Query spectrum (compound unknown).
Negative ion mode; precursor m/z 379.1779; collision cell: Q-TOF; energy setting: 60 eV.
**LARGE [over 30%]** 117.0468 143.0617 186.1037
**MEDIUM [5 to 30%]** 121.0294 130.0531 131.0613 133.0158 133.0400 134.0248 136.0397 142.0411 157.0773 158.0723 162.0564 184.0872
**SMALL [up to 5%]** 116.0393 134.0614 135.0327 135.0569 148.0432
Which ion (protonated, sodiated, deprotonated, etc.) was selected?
[M-H]-
Anyone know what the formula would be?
C21H24N4O3
Structure, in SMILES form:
c1(C2CCCN2Cc2ccc(OC)c(OCC(N)=O)c2)nc2ccccc2[nH]1
